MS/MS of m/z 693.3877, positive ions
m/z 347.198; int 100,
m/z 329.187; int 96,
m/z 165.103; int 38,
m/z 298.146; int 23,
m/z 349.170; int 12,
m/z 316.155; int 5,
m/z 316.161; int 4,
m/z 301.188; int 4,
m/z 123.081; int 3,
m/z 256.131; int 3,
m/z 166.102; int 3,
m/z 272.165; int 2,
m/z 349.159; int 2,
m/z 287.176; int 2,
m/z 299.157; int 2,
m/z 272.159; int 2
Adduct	[2M+H]+
Formula	C19H26N2O4
Precursor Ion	C38H53N4O8+
Fragments	347.198 C19H27N2O4+, 329.187 C19H25N2O3+, 165.103 C9H13N2O+
Rdbe	8
Smiles	CNC(=O)c1ccc(C)c(NC(=O)CC2(CC(=O)O)CCCCC2)c1
Instrument	Bruker timsTOF Pro 2
Collision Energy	stepped 20/40/60 eV
Ccs	258.9
